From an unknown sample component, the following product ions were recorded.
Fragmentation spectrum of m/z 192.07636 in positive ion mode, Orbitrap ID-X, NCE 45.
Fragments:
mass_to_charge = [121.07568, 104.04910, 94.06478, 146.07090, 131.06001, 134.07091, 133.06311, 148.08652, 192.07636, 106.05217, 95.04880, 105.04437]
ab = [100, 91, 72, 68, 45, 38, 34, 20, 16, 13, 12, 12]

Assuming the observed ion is [M+H]+, M is 192.07636 - 1.0073 = 191.0691 Da.
Note: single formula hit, C9H9N3O2, err -2.1 ppm, RDBE 7 (window 5 ppm).
Annotated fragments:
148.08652 C8H10N3+, loss of carbon dioxide (CO2)
146.07090 C8H8N3+, loss of formic acid (or H2O + CO) (CH2O2)
134.07091 C7H8N3+, loss of C2H2O2
133.06311 C7H7N3+, loss of C2H3O2
131.06001 C8H7N2+, loss of CH3NO2
Each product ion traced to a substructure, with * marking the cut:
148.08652 *Cn1cc2cc(C)cnc2n1
146.07090 *Cn1cc2cc(C)cnc2n1
134.07091 *n1cc2cc(C)cnc2n1
133.06311 *n1cc2cc(C)cnc2n1
We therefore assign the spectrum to Cc1cnc2nn(CC(=O)O)cc2c1, a compound of formula C9H9N3O2.
